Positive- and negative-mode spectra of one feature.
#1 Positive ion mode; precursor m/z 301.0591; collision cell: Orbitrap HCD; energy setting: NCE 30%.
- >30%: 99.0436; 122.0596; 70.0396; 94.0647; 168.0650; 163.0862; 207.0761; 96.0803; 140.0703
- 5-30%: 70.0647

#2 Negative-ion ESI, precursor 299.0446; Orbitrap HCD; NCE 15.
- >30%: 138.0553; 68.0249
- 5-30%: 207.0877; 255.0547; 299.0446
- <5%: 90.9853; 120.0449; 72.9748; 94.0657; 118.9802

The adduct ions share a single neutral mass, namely 300.0518 from 301.0591 as [M+H]+; 300.0519 from 299.0446 as [M-H]-.
formula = C10H12N4O5S
fragments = from the [M+H]+ precursor, 168.0650 C8H10NO3+, 140.0703 C7H10NO2+, 122.0596 C7H8NO+, 99.0436 C5H7O2+, 70.0396 C2H4N3+
class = Organic acids and derivatives > Carboxylic acids and derivatives > Amino acids, peptides, and analogues
name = Tazobactam
smiles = n1ccn(CC2(C)C(C(=O)O)N3C(=O)CC3S2(=O)=O)n1
